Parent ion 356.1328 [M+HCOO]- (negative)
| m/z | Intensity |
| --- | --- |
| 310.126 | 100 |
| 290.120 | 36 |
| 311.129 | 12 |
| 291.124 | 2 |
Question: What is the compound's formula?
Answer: C13H20F3NO4
Question: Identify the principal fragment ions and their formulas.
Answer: 310.126 C13H19F3NO4-, 290.120 C13H18F2NO4-
Question: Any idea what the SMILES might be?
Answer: O=C(CCOCC(F)(F)F)NC1CC(O)C12CCOCC2
Question: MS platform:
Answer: Bruker timsTOF Pro 2
Question: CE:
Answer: 20 eV
Question: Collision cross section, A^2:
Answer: 187.6
